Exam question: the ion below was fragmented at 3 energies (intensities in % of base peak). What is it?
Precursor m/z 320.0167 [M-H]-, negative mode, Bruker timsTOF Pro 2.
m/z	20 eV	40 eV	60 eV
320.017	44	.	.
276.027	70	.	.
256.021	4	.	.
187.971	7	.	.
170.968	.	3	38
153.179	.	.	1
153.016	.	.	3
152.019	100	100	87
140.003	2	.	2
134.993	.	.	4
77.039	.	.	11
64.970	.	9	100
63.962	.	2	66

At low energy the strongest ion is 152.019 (C4H7FNO2S-), but at high energy 64.970 (HO2S-) outgrows it.
State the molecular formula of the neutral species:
C12H13ClFNO4S
Compound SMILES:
Cc1c(Cl)cc(C(=O)O)cc1S(=O)(=O)N1CCC(F)C1
